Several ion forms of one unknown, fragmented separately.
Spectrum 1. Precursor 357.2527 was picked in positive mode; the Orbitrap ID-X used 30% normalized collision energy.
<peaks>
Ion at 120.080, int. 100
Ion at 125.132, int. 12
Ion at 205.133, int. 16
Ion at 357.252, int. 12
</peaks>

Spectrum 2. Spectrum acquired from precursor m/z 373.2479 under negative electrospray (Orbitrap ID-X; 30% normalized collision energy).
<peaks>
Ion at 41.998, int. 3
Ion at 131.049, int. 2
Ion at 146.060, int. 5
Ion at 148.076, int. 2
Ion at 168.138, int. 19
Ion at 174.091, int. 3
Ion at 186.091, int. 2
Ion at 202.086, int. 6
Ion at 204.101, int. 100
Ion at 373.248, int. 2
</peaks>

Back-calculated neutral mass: 374.2560 from 357.2527 as [M+H-H2O]+, 374.2552 from 373.2479 as [M-H]-.
formula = C22H34N2O3
fragments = from the [M-H]- precursor, 204.101 C12H14NO2-; 202.086 C12H12NO2-; 168.138 C10H18NO-; 146.060 C9H8NO-; 41.998 CNO-
smiles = OCC(C)NC(=O)C(Cc1ccccc1)NC(=O)C1CCC(C(C)C)CC1
